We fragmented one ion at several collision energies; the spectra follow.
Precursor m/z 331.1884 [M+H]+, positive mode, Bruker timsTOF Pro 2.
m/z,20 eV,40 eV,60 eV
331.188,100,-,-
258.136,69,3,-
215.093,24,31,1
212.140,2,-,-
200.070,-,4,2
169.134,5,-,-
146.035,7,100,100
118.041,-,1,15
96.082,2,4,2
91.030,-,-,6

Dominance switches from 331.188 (C16H23N6O2+) to 146.035 (C7H4N3O+) across the collision energy range.
Proposed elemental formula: C16H22N6O2. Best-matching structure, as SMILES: CN(C)C(=O)CN1CCC(NC(=O)c2cnn3ccncc23)CC1.
